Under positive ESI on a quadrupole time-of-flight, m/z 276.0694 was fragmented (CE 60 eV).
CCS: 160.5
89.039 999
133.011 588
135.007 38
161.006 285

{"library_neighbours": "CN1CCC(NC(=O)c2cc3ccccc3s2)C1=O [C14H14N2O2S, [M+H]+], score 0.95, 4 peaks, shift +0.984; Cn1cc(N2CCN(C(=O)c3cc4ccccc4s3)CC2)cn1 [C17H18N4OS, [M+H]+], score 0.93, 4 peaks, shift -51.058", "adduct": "[M+H]+", "candidate_formulas": "C8H12F3NO6 (+1.6 ppm), C8H19Cl2N3OS (-1.7 ppm), C14H13NO3S (+1.9 ppm), C14H10FNO4 (+10.0 ppm); 34 CHNOPSFCl formulas within 10 ppm", "formula": "C14H13NO3S", "groups": "carboxylic acid; amide; benzene ring; pyrrolidine; thiophene", "smiles": "O=C(O)C1CCN(C(=O)c2cc3ccccc3s2)C1"}
